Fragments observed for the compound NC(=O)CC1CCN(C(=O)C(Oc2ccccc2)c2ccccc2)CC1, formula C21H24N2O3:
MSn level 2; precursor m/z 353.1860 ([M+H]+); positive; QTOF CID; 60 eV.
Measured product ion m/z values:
mz	Intensity	annotation
79.0550	0.15	C6H7+
81.0705	0.30	C6H9+
82.0658	0.36	C5H8N+
84.0814	0.18	C5H10N+
91.0547	1.00	C7H7+
109.0656	0.15	C7H9O+
126.0919	0.34	C7H12NO+
231.1499	0.39	C14H19N2O+
Ion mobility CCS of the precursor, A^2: 260.4
